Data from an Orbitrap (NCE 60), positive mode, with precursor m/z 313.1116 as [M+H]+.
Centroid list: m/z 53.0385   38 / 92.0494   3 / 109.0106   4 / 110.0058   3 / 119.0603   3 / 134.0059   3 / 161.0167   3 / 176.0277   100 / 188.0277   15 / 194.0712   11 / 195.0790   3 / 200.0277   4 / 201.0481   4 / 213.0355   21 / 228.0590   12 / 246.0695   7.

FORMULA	C16H16N4OS
SMILES	c1cc(-c2cc3nc(C(=O)NC4CC4)cc(CC)n3n2)cs1
NAME	N-CYCLOPROPYL-7-ETHYL-2-(THIOPHEN-3-YL)PYRAZOLO[1,5-A]PYRIMIDINE-5-CARBOXAMIDE
